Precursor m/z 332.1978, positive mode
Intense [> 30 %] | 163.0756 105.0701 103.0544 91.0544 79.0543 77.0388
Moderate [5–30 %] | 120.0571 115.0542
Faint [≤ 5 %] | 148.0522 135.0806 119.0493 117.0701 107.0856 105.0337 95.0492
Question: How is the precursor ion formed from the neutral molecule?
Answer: [M+H]+
Question: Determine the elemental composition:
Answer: C18H25N3O3
Question: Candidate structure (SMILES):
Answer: COc1c(C)cc(C(=O)N2CCC(N3CCNC3=O)CC2)cc1C
Question: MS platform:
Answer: Bruker timsTOF Pro 2
Question: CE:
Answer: 60 eV
Question: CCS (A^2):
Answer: 181.4
